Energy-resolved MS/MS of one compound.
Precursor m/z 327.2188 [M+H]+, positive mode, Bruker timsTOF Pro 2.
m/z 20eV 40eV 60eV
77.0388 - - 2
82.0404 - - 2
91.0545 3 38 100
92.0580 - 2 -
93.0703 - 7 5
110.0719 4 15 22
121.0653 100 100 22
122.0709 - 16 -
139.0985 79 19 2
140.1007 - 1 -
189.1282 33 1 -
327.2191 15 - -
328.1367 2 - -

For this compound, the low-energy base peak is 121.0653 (C8H9O+) and the high-energy base peak is 91.0545 (C7H7+).
{"fragments": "189.1282 C13H17O+, 139.0985 C6H11N4+, 121.0653 C8H9O+, 110.0719 C5H8N3+, 91.0545 C7H7+", "formula": "C19H26N4O", "smiles": "COc1ccccc1C(NCc1nnc2n1CCC2)C1CCCC1"}
